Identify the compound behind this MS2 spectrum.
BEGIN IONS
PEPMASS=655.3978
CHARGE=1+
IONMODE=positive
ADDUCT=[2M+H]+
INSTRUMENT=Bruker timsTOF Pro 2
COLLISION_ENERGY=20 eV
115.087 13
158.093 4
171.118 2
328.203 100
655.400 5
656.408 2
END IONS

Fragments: 328.203 C19H26N3O2+, 158.093 C6H12N3O2+, 115.087 C5H11N2O+
Formula: C19H25N3O2
Groups: lactam, urea, benzene ring
Smiles: O=C1CCN(C(=O)NCC2CC23CCCc2ccccc23)CCN1
Name: N-({3',4'-dihydro-2'H-spiro[cyclopropane-1,1'-naphthalen]-3-yl}methyl)-5-oxo-1,4-diazepane-1-carboxamide
